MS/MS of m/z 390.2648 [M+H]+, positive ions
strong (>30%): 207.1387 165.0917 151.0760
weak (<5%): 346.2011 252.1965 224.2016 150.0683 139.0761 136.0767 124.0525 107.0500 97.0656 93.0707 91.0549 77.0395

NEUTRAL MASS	389.2566
CANDIDATE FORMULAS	C23H35NO4 (+2.4 ppm), C21H37F2NOS (+2.9 ppm), C18H36ClN5O2 (+4.5 ppm), C23H36ClN3 (-5.8 ppm); 25 CHNOPSFCl formulas within 10 ppm
FORMULA	C23H35NO4
FRAGMENTS	207.1387 C13H19O2+; 165.0917 C10H13O2+; 151.0760 C9H11O2+; 136.0767 C8H10NO+; 93.0707 C7H9+
SMILES	CCOC1CC2(CCN(C(=O)C(CC)(CC)c3ccc(OC)c(OC)c3)C2)C1
INSTRUMENT	Bruker timsTOF Pro 2
COLLISION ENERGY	40 eV
CCS	194.3
